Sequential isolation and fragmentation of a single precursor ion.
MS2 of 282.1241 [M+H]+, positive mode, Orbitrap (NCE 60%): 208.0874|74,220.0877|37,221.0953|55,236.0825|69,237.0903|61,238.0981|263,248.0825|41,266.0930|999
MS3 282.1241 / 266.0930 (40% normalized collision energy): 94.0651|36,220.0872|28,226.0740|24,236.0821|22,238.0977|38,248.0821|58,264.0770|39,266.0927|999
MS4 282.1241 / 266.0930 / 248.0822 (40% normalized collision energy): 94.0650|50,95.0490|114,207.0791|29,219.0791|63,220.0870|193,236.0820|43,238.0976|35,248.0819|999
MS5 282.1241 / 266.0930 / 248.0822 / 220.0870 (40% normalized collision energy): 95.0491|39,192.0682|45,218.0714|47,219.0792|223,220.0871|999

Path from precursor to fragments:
C16H16N3O2+, minus CH4 gives C15H12N3O2+, minus H2O gives C15H10N3O+, minus CO gives C14H10N3+
Formula	C16H15N3O2
Name	6,7-dimethoxy-N-phenylquinazolin-4-amine
Smiles	COc1cc2ncnc(Nc3ccccc3)c2cc1OC
